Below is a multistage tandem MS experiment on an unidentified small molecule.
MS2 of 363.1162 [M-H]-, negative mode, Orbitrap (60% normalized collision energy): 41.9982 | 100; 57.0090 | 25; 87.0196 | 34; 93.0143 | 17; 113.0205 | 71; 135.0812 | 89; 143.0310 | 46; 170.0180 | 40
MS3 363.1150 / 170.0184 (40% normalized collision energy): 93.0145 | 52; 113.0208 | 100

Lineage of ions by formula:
C18H17F2N2O4-, minus C10H13N2O2 gives C8H4F2O2-
Give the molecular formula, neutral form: C18H18F2N2O4. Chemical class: Benzenoids > Benzene and substituted derivatives > Phenylacetamides. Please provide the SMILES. CCc1c(C(=O)NNC(=O)C(O)c2cc(F)cc(F)c2)ccc(O)c1C.
